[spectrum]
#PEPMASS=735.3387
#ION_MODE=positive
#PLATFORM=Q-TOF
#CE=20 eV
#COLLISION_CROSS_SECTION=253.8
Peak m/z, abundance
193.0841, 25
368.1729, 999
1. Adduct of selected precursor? [2M+H]+
2. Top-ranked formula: C19H21N5O3
3. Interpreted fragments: 368.1729 C19H22N5O3+
